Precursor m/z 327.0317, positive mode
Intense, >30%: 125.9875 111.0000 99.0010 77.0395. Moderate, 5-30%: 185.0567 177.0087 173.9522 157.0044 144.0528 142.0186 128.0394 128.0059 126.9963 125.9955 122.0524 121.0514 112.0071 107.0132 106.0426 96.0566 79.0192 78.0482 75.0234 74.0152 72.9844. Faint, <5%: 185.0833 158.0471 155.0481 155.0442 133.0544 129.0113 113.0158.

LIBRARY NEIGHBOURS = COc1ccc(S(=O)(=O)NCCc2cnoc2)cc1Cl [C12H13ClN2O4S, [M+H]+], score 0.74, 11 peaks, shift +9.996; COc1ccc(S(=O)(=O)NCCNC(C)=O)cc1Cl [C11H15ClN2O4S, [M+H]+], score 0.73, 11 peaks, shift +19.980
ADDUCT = [M+H]+
FORMULA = C12H11ClN4O3S
FRAGMENTS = 121.0514 C5H5N4+; 111.0000 C6H4Cl+; 96.0566 C4H6N3+; 77.0395 C6H5+; 75.0234 C6H3+
SMILES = COc1ccc(S(=O)(=O)Nc2[nH]nc(C)c2C#N)cc1Cl
INSTRUMENT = Bruker timsTOF Pro 2
COLLISION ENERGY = 60 eV
CCS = 178.0
